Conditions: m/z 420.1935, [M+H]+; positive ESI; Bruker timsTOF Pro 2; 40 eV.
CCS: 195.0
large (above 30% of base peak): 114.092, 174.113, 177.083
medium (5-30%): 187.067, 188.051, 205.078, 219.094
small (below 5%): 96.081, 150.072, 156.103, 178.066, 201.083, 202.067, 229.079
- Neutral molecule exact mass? 419.1856
- Possible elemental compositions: C18H27F2N3O6 (-1.4 ppm), C21H26FN3O5 (+1.4 ppm), C16H35ClNO7P (+5.4 ppm), C17H30N3O7P (+9.7 ppm); 127 CHNOPSFCl formulas within 10 ppm
- Molecular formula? C21H26FN3O5
- Proposed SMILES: C(Cc1c[nH]c2cc(F)ccc12)(NC(C)=O)C(=O)N1CCC(C(O)C(=O)OC)CC1
